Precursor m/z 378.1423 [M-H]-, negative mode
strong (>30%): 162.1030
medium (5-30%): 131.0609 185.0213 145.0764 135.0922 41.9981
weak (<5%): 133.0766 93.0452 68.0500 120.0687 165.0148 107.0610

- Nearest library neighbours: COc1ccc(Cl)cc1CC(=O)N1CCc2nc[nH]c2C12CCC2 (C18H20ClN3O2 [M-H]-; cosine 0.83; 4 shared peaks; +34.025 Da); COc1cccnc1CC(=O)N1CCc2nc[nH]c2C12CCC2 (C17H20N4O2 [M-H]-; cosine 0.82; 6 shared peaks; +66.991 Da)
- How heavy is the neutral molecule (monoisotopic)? 379.1508
- Neutral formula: C19H20F3N3O2
- Any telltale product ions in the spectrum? 41.9981 = cyanate
- Structure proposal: O=C(Cc1ccc(C(F)(F)F)cc1)N1CCc2[nH]cnc2C12CCOCC2
- Instrument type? Orbitrap ID-X
- CE: NCE 60%
